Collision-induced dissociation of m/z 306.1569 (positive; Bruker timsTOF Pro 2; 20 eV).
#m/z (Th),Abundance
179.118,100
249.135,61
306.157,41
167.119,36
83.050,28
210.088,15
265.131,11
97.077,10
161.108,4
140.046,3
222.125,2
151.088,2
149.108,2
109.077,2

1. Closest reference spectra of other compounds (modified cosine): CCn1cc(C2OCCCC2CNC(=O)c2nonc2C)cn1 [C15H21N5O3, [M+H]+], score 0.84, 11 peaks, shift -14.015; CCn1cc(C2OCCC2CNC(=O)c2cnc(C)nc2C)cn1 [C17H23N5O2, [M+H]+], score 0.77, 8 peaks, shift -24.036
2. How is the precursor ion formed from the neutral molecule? [M+H]+
3. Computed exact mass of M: 305.1488
4. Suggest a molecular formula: C14H19N5O3
5. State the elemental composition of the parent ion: C14H20N5O3+
6. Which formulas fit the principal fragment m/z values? 210.088 C9H12N3O3+, 179.118 C10H15N2O+, 167.119 C9H15N2O+, 97.077 C5H9N2+, 83.050 C5H7O+
7. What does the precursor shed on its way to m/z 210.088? C5H8N2
8. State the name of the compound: rac-N-{[(2R,3S)-2-(1-ethyl-1H-pyrazol-4-yl)oxolan-3-yl]methyl}-4-methyl-1,2,5-oxadiazole-3-carboxamide
9. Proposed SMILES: CCn1cc(C2OCCC2CNC(=O)c2nonc2C)cn1
